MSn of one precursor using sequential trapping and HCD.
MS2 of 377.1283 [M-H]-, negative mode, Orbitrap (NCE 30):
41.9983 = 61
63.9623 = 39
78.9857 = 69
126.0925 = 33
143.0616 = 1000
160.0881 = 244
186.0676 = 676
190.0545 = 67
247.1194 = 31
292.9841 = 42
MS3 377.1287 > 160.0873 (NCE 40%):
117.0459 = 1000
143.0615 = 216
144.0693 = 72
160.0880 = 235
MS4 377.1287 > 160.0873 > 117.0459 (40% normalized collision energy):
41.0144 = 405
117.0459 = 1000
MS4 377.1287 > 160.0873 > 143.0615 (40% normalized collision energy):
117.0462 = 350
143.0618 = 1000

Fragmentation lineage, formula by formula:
C17H21N4O4S- -(C8H11NO4S)-> C9H10N3- -(C2H5N)-> C7H5N2-
C17H21N4O4S- -(C8H11NO4S)-> C9H10N3- -(H3N)-> C9H7N2-
- Deduce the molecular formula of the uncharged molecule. C17H22N4O4S
- SMILES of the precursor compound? CC(NC(=O)N1CCOC2(CCS(=O)(=O)C2)C1)c1nc2ccccc2[nH]1
